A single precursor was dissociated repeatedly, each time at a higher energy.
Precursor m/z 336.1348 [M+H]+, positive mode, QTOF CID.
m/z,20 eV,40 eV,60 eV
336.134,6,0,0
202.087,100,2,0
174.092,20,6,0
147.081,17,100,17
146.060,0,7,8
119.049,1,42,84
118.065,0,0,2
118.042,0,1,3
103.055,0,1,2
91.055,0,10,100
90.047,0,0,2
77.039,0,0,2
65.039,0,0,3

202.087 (C12H12NO2+) is most intense at low collision energy but is overtaken by 91.055 (C7H7+) at high collision energy.
Formula: C19H17N3O3
Smiles: CCOc1ccc(-c2nc(Cn3ccc(C)c(C#N)c3=O)co2)cc1
